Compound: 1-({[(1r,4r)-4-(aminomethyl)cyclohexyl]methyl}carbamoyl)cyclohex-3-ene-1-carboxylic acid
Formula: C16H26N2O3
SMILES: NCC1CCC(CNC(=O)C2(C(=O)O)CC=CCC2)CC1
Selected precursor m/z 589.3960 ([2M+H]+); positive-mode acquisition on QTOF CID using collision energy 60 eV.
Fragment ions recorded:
s (>30%): 77.0384; 126.1277; 152.1084; 234.1873; 251.2109 | m (5-30%): 81.0713; 109.1011; 169.1340; 170.1387; 190.0856; 249.1989; 295.2004
CCS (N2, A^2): 235.3
